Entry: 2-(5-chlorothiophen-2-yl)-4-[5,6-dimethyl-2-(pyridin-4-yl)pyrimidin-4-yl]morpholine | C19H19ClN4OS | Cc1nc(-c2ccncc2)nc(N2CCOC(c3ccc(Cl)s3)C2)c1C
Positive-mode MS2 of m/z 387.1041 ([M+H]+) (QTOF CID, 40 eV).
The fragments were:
+++ (above 30% of base peak): 227.130 [C13H15N4+]	387.105 [C19H20ClN4OS+]
++ (5-30%): 186.103 [C11H12N3+]	199.104	200.108	211.098 [C12H11N4+]	213.114 [C12H13N4+]
+ (below 5%): 185.094
